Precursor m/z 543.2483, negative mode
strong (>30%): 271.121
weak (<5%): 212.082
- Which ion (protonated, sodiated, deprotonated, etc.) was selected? [2M-H]-
- Molecule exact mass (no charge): 272.1273
- Molecular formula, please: C14H16N4O2
- Annotated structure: C(=O)(c1ccc2nc[nH]c2c1)N1CCC(NC(C)=O)C1
- Instrument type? Bruker timsTOF Pro 2
- Which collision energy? 20/40/60 eV combined
- CCS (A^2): 223.6
